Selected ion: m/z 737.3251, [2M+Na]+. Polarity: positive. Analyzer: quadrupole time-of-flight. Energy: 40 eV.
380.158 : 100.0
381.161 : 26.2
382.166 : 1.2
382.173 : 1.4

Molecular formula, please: C19H23N3O4. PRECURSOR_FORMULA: C38H46N6NaO8+. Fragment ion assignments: 380.158 C19H23N3NaO4+.
